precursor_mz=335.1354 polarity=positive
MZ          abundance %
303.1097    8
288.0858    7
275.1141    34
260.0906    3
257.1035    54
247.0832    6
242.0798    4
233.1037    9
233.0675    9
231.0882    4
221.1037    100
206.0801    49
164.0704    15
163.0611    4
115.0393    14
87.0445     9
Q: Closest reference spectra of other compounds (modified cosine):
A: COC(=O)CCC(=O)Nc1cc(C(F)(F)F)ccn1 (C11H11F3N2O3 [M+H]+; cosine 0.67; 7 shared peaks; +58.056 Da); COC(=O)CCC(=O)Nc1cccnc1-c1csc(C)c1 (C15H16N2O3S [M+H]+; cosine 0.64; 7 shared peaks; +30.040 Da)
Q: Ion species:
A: [M+H]+
Q: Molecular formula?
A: C15H18N4O5
Q: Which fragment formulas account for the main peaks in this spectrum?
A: 303.1097 C14H15N4O4+; 275.1141 C13H15N4O3+; 257.1035 C13H13N4O2+; 233.1037 C11H13N4O2+; 233.0675 C10H9N4O3+; 221.1037 C10H13N4O2+; 115.0393 C5H7O3+; 87.0445 C4H7O2+
Q: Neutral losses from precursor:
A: CH4O (methanol) to 303.1097
Q: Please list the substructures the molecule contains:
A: ester, amide, methoxy, benzene ring
Q: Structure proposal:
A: COC(=O)CCC(=O)Nc1nnc(-c2ccc(OC)cc2OC)[nH]1
Q: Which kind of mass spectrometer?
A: Bruker timsTOF Pro 2
Q: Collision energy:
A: 40 eV
Q: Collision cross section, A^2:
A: 180.3
